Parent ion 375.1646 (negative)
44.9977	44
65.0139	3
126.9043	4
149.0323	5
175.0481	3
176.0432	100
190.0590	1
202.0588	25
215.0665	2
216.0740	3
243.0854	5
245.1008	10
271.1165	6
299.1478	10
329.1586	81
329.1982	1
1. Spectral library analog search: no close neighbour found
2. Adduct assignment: [M+HCOO]-
3. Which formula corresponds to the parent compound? C15H21F3N4O
4. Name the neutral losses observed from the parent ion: CH2O2 (formic acid from the adduct) to 329.1586
5. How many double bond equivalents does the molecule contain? 6
6. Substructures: tertiary amine; pyrrolidine; pyrimidine; trifluoromethyl
7. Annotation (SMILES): Cc1nc(NC2CCN(C3CCOCC3)C2)cc(C(F)(F)F)n1
8. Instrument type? Orbitrap ID-X
9. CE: 60% (normalized)
